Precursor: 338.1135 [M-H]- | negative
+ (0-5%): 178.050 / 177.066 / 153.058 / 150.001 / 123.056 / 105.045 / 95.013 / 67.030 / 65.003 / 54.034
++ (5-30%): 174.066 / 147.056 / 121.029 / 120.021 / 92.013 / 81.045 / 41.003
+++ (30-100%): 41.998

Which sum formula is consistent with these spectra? C18H17N3O4
Precursor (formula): C18H16N3O4-
Major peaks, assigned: 174.066 C9H8N3O-; 121.029 C7H5O2-; 92.013 C5H2NO-; 41.998 CNO-; 41.003 C2HO-
Diagnostic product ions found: 41.998 = cyanate
Structure, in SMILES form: COC(=O)c1ccc(C(=O)NCc2ccc(-c3ccnn3C)o2)cc1
Instrument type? Orbitrap ID-X
Which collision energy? 60% (normalized)
